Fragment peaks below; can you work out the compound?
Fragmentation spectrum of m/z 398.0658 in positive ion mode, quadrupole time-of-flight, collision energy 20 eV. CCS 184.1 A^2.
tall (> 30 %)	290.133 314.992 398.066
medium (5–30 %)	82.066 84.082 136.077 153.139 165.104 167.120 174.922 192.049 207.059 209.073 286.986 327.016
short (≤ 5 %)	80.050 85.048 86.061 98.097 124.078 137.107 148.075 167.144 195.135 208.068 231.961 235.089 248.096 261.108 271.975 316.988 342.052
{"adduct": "[M+H]+", "formula": "C15H20BrN5OS", "smiles": "Cc1c(C(=O)N(C)Cc2csc(Br)c2)nnn1C1CCNCC1"}
